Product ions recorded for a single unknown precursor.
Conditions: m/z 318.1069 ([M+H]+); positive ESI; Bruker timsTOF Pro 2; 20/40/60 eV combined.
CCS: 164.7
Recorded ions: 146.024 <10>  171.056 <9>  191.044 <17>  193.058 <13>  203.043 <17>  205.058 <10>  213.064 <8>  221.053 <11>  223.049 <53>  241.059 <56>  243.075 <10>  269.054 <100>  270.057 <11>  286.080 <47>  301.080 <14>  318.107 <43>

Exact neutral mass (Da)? 317.0987
Elemental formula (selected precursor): C13H15F3N3O3+
The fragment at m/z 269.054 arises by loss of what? CH7NO
Formula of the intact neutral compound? C13H14F3N3O3
SMILES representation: COC(=O)c1ccc(C(F)(F)F)nc1N1CCC(C(N)=O)C1
